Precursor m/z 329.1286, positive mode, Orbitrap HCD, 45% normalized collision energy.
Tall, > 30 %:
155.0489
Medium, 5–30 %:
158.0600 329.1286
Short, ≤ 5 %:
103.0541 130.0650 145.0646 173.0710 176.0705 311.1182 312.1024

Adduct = [M+H]+
Neutral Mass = 328.1212
Formula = C21H16N2O2
Fragments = 158.0600 C10H8NO+; 155.0489 C11H7O+
Smiles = N(Cc1cncc(-c2ccco2)c1)C(=O)c1cccc2ccccc12
